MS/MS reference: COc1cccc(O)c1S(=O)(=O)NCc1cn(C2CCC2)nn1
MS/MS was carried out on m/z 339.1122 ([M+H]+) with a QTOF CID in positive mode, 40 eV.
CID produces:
mass/charge,Abund
153.115,5
139.040,4
136.087,5
126.092,5
108.081,100
106.066,6
93.058,12
93.034,5
91.054,5
81.071,8
80.051,11
79.055,36
77.040,13
70.066,22
68.050,2
Ion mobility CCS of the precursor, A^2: 178.6
